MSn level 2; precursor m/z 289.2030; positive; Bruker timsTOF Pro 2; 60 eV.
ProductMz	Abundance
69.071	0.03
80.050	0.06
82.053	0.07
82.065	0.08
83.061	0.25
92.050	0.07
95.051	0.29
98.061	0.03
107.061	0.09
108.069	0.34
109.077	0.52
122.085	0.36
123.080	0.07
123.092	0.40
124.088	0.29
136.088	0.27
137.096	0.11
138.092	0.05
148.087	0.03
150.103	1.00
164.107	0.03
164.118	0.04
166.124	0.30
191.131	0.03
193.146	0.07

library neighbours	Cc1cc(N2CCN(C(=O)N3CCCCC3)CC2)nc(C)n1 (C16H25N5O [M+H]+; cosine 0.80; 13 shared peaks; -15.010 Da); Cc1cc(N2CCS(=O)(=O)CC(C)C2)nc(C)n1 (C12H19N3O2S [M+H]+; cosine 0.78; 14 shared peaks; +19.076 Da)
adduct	[M+H]+
neutral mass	288.1950
candidate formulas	C16H24N4O (+2.5 ppm), C15H29ClN2O (-3.9 ppm), C16H32S2 (+4.1 ppm), C15H28O5 (+7.1 ppm), C9H21FN10 (+7.8 ppm); 9 CHNOPSFCl formulas within 10 ppm
formula	C16H24N4O
fragments	166.124 C10H16NO+, 150.103 C8H12N3+, 124.088 C6H10N3+, 123.092 C7H11N2+, 122.085 C7H10N2+, 109.077 C6H9N2+, 108.069 C6H8N2+, 95.051 C6H7O+
smiles	Cc1cc(N2CCN(C(=O)C3CCCC3)CC2)nc(C)n1
